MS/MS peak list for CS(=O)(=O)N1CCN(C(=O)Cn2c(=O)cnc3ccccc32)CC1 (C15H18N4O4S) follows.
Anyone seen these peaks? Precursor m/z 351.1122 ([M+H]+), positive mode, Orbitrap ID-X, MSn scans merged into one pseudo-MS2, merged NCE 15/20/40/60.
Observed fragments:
s [> 30 %]: 131.0603 [C8H7N2+] / 159.0552 [C9H7N2O+] / 187.0500 [C10H7N2O2+]. m [5–30 %]: 104.0494 / 95.0491 [C6H7O+] / 77.0385 [C6H5+] / 51.0229 [C4H3+]. w [≤ 5 %]: 165.0692 [C5H13N2O2S+] / 85.0759 [C4H9N2+] / 105.0447 [C6H5N2+].
